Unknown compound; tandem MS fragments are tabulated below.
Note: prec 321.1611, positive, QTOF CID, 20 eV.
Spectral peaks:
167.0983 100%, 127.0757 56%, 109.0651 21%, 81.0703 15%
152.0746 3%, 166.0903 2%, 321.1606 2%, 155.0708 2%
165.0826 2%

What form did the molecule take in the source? [M+H]+
What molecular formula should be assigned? C17H21FN2O3
What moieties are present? carboxylic acid, amide, aniline nitrogen, benzene ring, aryl fluoride
Proposed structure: CN1CCN(C(=O)C2CCC(C(=O)O)CC2)c2ccc(F)cc21
